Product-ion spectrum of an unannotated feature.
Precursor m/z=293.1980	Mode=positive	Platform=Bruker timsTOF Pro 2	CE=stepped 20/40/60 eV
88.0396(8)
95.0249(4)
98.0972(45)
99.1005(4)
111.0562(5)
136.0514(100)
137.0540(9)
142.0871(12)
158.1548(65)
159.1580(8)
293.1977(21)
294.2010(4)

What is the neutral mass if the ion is [M+H]+? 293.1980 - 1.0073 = 292.1907 Da.
Q: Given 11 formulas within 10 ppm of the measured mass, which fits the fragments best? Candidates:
C12H25FN4O3 -1.2 ppm, 91%
C15H24N4O2 +2.7 ppm, 91%
C13H29N2O3P -2.9 ppm, 91%
C14H29ClN2O2 -3.5 ppm, 84%
Result: C15H24N4O2 (+2.7 ppm, RDBE 6). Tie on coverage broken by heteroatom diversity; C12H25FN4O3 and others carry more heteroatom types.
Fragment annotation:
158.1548 C9H20NO+, loss of C6H5N3O
142.0871 C7H12NO2+, loss of C8H13N3
136.0514 C6H6N3O+, loss of C9H19NO
111.0562 C5H7N2O+, loss of C10H18N2O
98.0972 C6H12N+, loss of C9H13N3O2
Substructures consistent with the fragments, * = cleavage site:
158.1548 *N1CCCC(OCCC)CC1
142.0871 *OC1CCCN(C(*)=O)CC1
136.0514 *C(=O)Nc1ccnc(C)n1
98.0972 *C1CCCN(*)CC1
It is N-(2-methylpyrimidin-4-yl)-4-propoxyazepane-1-carboxamide, C15H24N4O2; SMILES string CCCOC1CCCN(C(=O)Nc2ccnc(C)n2)CC1.
